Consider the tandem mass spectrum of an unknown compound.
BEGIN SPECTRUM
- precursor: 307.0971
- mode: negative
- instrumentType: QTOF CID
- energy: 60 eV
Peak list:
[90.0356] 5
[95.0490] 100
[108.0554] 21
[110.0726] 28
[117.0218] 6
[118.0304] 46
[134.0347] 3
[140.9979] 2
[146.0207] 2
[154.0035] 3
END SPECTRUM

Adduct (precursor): [M-H]-
What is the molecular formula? C14H17ClN4O2
Best-matching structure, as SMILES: COc1c(Cl)cccc1NCC(=O)Nc1cc(C)nn1C
